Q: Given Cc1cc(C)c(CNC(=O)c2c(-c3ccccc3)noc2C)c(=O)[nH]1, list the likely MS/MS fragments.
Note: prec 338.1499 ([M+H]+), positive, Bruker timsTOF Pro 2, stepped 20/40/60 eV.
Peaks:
mz: 338.1512 I: 34 id: C19H20N3O3+
mz: 144.0454 I: 32 id: C9H6NO+
mz: 136.0767 I: 1000 id: C8H10NO+
mz: 124.0768 I: 58 id: C7H10NO+
mz: 108.0819 I: 135 id: C7H10N+
mz: 93.0583 I: 60 id: C6H7N+
CCS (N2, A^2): 179.1
